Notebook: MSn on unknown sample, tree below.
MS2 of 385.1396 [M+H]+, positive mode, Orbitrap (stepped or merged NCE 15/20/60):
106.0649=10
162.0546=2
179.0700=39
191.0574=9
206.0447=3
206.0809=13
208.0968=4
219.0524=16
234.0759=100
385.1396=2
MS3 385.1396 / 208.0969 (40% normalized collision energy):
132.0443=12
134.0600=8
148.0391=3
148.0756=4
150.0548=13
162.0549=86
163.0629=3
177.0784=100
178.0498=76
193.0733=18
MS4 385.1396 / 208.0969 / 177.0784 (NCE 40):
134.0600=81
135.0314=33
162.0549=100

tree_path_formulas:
C20H21N2O6+, minus C9H7NO3 gives C11H14NO3+, minus CH3O gives C10H11NO2+
What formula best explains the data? C20H20N2O6. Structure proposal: c12[nH]c(C(=O)NC(C(=O)O)c3ccccc3)cc1cc(OC)c(OC)c2OC.
